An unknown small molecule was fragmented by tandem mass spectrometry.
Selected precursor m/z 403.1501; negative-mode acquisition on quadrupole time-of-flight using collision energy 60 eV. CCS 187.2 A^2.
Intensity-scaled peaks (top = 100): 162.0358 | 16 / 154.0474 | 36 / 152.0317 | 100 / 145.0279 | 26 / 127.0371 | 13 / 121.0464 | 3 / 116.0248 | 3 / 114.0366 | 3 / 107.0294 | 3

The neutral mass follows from [M+HCOO]- as 403.1501 - 44.9982 = 358.1519 Da.
Mass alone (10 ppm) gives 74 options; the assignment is C17H21F3N2O3, error +4.1 ppm, RDBE 7.
Taking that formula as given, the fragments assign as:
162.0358 C9H5FNO-, loss of C9H17F2NO4
154.0474 C8H6F2N-, loss of C10H16FNO5
152.0317 C8H4F2N-, loss of C10H18FNO5
145.0279 C7H4F3-, loss of C11H18N2O5
121.0464 C8H6F-, loss of C10H16F2N2O5
Assign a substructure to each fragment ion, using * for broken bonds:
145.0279 *Cc1ccc(F)c(F)c1F
With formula C17H21F3N2O3, the structure that explains the spectrum is COC1CCCCN(CC(=O)NCCc2ccc(F)c(F)c2F)C1=O.
